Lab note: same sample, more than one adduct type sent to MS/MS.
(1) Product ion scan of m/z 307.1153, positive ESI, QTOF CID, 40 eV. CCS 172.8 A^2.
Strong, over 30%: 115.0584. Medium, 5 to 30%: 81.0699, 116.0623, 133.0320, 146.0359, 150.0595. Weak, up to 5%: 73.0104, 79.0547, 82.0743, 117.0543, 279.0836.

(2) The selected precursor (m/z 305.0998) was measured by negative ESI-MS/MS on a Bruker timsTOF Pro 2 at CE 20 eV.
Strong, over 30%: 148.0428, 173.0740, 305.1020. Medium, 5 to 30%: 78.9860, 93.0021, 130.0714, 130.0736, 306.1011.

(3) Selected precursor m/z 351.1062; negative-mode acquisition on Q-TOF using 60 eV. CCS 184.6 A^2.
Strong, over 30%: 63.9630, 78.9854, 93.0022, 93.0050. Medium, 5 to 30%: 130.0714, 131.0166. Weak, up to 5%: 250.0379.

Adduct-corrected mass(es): 306.1080 from 307.1153 as [M+H]+, 306.1071 from 305.0998 as [M-H]-, 306.1080 from 351.1062 as [M+HCOO]-.
Top-ranked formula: C12H22N2O3S2
Exercise: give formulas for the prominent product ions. from the [M-H]- precursor, 148.0428 C5H10NO2S-, 130.0714 C6H12NS-, 93.0021 C2H5O2S-, 78.9860 CH3O2S-
2D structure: C1CSC(C)(CNC(=O)NC2CCCS(=O)(=O)C2)C1
Chemical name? 1-(1,1-dioxo-1lambda6-thian-3-yl)-3-[(2-methylthiolan-2-yl)methyl]urea
